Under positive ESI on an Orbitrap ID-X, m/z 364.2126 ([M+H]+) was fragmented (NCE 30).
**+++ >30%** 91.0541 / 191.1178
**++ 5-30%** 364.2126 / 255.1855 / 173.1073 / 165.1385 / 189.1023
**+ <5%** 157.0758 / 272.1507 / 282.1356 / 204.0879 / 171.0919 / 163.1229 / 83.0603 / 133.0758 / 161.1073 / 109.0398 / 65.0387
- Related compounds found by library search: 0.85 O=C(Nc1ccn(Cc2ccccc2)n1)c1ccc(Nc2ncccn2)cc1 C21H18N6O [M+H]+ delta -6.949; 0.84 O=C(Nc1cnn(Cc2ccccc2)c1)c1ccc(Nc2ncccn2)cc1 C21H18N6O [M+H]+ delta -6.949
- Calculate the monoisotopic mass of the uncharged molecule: 363.2059
- Candidate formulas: C21H33NS2 (-0.3 ppm), C21H25N5O (-1.6 ppm), C18H31F2NO2S (+2.7 ppm); 15 CHNOPSFCl formulas within 5 ppm
- Formula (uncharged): C21H25N5O
- What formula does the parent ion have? C21H26N5O+
- Note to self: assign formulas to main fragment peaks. 191.1178 C11H15N2O+, 189.1023 C11H13N2O+, 173.1073 C11H13N2+, 165.1385 C10H17N2+, 91.0541 C7H7+
- Which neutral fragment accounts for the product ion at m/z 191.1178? C10H11N3
- Deduced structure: C1CCC(c2nn(C)cc2C(=O)Nc2cnn(Cc3ccccc3)c2)CC1
